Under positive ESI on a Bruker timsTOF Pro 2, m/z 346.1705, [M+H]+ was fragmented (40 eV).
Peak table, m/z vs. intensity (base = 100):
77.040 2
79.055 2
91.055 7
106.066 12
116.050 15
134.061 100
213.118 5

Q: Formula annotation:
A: C17H23N5OS
Q: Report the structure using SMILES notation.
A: CCc1nsc(N2CCCN(C(=O)c3ccccc3NC)CC2)n1
